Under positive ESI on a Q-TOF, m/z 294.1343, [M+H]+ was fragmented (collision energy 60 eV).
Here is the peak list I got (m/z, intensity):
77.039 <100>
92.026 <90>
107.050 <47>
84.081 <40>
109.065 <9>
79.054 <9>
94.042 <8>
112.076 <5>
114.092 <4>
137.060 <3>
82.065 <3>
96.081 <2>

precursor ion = C15H20NO5+
fragments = 112.076 C6H10NO+, 109.065 C7H9O+, 107.050 C7H7O+, 94.042 C6H6O+, 92.026 C6H4O+, 84.081 C5H10N+, 79.054 C6H7+, 77.039 C6H5+
formula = C15H19NO5
groups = carboxylic acid; amide; methoxy; benzene ring; pyrrolidine
name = 1-[2-(3-methoxyphenoxy)acetyl]-2-methylpyrrolidine-2-carboxylic acid
smiles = COc1cccc(OCC(=O)N2CCCC2(C)C(=O)O)c1
